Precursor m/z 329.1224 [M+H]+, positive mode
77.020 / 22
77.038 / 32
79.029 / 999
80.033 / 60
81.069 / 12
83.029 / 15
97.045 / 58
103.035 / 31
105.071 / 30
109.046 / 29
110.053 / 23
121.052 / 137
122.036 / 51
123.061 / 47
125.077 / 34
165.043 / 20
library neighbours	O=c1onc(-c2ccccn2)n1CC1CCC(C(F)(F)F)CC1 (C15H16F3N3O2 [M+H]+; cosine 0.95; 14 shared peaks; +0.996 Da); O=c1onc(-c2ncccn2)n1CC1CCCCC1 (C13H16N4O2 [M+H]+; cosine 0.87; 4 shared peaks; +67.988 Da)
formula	C14H15F3N4O2
groups	pyrimidine; trifluoromethyl
smiles	c1ccnc(-c2noc(=O)n2CC2CCC(C(F)(F)F)CC2)n1
instrument	Bruker timsTOF Pro 2
collision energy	60 eV
ccs	170.7
